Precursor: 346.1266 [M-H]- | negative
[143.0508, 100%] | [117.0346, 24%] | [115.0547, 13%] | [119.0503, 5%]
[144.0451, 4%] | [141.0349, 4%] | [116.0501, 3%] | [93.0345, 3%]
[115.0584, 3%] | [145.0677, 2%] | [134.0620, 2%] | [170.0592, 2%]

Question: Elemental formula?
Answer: C19H19F2NO3
Question: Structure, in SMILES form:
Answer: O=C(NCc1ccccc1CO)C1Cc2ccccc2OC1C(F)F
Question: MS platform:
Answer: Bruker timsTOF Pro 2
Question: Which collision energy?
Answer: 60 eV
Question: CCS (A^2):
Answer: 180.2
